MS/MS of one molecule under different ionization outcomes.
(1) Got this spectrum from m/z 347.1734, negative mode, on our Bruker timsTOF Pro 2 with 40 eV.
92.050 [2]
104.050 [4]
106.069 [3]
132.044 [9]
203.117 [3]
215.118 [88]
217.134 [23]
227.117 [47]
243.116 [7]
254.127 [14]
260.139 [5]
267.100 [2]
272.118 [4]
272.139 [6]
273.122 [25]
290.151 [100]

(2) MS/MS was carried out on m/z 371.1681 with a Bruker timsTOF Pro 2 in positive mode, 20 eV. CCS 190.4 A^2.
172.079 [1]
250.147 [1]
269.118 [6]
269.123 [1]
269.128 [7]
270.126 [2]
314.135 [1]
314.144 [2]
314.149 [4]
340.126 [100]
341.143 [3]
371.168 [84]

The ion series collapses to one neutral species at 348.1807 from 347.1734 as [M-H]-, 348.1789 from 371.1681 as [M+Na]+.
{"formula": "C17H24N4O4", "fragments": "from the [M+Na]+ precursor, 340.126 C16H19N3NaO4+, 314.149 C17H20N3O3+", "smiles": "CNC(=O)NC(=O)CNc1cccc(C(=O)N2CCC(CO)CC2)c1"}
